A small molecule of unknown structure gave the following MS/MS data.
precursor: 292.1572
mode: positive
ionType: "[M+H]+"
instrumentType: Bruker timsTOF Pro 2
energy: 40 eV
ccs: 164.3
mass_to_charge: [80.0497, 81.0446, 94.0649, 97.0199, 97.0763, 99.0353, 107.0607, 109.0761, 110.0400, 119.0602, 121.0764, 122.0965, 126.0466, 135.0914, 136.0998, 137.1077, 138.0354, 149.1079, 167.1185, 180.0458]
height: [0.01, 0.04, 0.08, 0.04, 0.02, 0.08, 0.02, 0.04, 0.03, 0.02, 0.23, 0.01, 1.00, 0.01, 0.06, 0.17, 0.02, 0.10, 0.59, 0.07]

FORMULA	C14H18FN5O
SMILES	CCn1nccc1C1OCCC1CNc1ncc(F)cn1
